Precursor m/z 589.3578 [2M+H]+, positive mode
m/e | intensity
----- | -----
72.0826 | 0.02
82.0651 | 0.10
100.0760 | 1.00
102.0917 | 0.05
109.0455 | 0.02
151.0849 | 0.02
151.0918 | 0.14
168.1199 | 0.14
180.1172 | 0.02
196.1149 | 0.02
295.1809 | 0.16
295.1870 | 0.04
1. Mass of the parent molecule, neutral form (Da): 294.1744
2. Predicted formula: C16H23FN2O2
3. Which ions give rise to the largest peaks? 151.0918 C10H12F+; 102.0917 C5H12NO+; 100.0760 C5H10NO+; 82.0651 C5H8N+
4. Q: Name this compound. (2R,3S)-N-[2-(2-fluorophenyl)-2-methylpropyl]-2-methylmorpholine-3-carboxamide
5. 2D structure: CC1OCCNC1C(=O)NCC(C)(C)c1ccccc1F
6. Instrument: Bruker timsTOF Pro 2
7. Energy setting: 60 eV
8. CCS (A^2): 235.7
